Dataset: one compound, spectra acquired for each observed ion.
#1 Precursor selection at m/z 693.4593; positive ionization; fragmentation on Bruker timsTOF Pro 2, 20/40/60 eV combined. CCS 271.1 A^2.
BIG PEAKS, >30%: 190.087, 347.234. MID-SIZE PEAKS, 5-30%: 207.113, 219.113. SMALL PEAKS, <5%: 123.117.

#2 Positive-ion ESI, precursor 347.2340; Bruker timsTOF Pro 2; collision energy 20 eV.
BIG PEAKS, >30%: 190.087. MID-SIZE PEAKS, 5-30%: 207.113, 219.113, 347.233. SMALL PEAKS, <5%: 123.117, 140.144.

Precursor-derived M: 346.2260 from 693.4593 as [2M+H]+; 346.2267 from 347.2340 as [M+H]+.
Formula: C20H30N2O3
Fragments: from the [2M+H]+ precursor, 347.234 C20H31N2O3+, 219.113 C12H15N2O2+, 207.113 C11H15N2O2+, 190.087 C11H12NO2+
Smiles: CC(C)NC(=O)c1ccc(C(=O)NCC2CCOC2C(C)(C)C)cc1
Name: N1-{[(2S,3R)-2-tert-butyloxolan-3-yl]methyl}-N4-(propan-2-yl)benzene-1,4-dicarboxamide
